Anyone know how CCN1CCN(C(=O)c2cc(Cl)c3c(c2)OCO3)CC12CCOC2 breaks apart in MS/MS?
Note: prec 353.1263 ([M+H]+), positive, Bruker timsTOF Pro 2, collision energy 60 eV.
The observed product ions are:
72.9854 8
83.0505 4 C5H7O+
99.0006 57 C5H4Cl+
124.9798 2 C6H2ClO+
154.9903 78 C7H4ClO2+
182.9852 100 C8H4ClO3+
226.0264 3 C10H9ClNO3+
